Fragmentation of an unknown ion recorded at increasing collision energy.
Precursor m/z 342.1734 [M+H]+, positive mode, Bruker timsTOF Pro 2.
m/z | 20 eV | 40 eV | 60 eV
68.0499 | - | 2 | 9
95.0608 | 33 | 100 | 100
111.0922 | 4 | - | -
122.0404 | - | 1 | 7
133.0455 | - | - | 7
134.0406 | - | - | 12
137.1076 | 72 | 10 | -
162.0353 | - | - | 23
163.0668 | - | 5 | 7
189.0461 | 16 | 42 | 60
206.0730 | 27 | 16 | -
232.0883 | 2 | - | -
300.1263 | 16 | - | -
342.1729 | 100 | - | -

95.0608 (C5H7N2+) becomes the base peak at high energy, while 342.1729 (C18H21FN5O+) holds that role at low energy.
Fragments	300.1263 C15H15FN5O+, 206.0730 C10H9FN3O+, 189.0461 C10H6FN2O+, 137.1076 C8H13N2+, 95.0608 C5H7N2+
Formula	C18H20FN5O
Smiles	CC(C)n1cc(C(C)NC(=O)c2c[nH]nc2-c2ccccc2F)cn1
